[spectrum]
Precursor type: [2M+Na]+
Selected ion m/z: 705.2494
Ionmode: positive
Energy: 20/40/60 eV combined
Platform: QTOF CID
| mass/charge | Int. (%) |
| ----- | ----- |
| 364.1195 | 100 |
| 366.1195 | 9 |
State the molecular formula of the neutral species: C16H23NO5S. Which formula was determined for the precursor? C32H46N2NaO10S2+. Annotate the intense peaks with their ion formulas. 364.1195 C16H23NNaO5S+.
